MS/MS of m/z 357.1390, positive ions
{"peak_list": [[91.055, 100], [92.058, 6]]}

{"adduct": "[M+H]+", "candidate_formulas": "C13H23F3N4S2 (+0.3 ppm), C14H23ClF2N2O4 (+0.8 ppm), C18H20N4O2S (+2.9 ppm), C14H23ClF6O (-6.8 ppm), C8H21F4N6O3P (-8.9 ppm); 84 CHNOPSFCl formulas within 10 ppm", "formula": "C18H20N4O2S", "precursor_ion": "C18H21N4O2S+", "rdbe": "11", "groups": "sulfonamide, benzene ring", "smiles": "CC(C)c1ccccc1S(=O)(=O)Nc1cn(Cc2ccccc2)nn1", "instrument": "Bruker timsTOF Pro 2", "collision_energy": "40 eV", "ccs": "268.8"}
